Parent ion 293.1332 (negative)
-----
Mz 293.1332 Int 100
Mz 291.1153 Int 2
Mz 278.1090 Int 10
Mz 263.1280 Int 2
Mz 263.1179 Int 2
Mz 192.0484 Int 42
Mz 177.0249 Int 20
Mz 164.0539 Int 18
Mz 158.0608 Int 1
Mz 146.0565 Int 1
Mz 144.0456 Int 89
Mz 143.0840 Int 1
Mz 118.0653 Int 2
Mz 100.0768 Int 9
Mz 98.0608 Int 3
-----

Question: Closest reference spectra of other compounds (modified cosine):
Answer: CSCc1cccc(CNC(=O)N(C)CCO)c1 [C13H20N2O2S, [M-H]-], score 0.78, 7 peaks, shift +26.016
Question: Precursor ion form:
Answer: [M-H]-
Question: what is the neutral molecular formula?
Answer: C15H22N2O2S
Question: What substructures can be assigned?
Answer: alcohol; urea; thioether; benzene ring; pyrrolidine
Question: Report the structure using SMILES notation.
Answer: CSCc1cccc(CNC(=O)N2CCCC2CO)c1
Question: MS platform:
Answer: Bruker timsTOF Pro 2
Question: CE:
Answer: 20 eV
Question: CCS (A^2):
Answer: 173.4
